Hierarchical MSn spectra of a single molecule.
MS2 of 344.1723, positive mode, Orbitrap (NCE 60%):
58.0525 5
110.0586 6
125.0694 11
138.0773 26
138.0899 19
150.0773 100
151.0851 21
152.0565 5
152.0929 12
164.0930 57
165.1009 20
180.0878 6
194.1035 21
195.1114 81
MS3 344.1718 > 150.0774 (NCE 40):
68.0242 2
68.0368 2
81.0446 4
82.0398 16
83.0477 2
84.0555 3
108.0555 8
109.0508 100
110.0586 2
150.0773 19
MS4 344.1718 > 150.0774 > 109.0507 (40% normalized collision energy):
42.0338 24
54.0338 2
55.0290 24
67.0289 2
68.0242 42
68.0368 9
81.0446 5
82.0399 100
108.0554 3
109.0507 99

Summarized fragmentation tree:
C17H22N5O3+ -(C11H14O3)-> C6H8N5+ -(C2H3N)-> C4H5N4+
1. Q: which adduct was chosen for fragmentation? [M+H]+
2. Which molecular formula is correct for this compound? C17H21N5O3
3. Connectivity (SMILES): CCC(=O)c1ccc(OCc2nc(N)nc(N3CCOCC3)n2)cc1
